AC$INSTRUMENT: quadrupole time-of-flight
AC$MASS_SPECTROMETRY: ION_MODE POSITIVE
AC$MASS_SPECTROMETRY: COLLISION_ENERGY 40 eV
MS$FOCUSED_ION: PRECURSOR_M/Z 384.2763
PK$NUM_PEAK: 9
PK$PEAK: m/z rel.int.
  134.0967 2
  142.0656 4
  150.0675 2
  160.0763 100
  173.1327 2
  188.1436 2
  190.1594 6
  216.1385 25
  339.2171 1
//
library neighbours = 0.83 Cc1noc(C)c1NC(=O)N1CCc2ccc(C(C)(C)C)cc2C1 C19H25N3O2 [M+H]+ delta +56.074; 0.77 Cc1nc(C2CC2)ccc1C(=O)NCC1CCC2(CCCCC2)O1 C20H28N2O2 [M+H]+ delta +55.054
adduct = [M+H]+
neutral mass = 383.2685
candidate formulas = C22H33N5O (+1.3 ppm), C16H35F2N5O3 (-4.6 ppm), C22H38FNOS (+8.4 ppm); 19 CHNOPSFCl formulas within 10 ppm
formula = C22H33N5O
fragments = 216.1385 C14H18NO+, 190.1594 C13H20N+, 160.0763 C10H10NO+
groups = tertiary amine; urea; benzene ring; pyrazole
smiles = C1CN(C(=O)NCC(c2cnn(C)c2)N(C)C)Cc2cc(C(C)(C)C)ccc21
